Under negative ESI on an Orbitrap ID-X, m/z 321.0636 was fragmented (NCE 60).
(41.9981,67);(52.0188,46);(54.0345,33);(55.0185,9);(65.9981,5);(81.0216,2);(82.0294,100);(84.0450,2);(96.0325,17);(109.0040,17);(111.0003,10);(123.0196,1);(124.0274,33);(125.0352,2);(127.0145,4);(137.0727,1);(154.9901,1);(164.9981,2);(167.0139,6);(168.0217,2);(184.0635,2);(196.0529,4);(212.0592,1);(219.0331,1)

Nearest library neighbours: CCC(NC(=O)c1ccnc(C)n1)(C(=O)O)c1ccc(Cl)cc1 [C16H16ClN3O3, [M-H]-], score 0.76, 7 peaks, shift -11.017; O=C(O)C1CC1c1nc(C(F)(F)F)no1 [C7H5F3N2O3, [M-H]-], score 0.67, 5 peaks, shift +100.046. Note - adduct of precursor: [M-H]-. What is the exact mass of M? 322.0720. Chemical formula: C15H15ClN2O4. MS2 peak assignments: 124.0274 C5H4N2O2-; 109.0040 C4HN2O2-; 96.0325 C4H4N2O-; 82.0294 C4H4NO-; 55.0185 C3H3O-; 54.0345 C3H4N-; 52.0188 C3H2N-; 41.9981 CNO-. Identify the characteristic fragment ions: 41.9981 = cyanate. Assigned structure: CCC(NC(=O)c1ncoc1C)(C(=O)O)c1ccc(Cl)cc1.
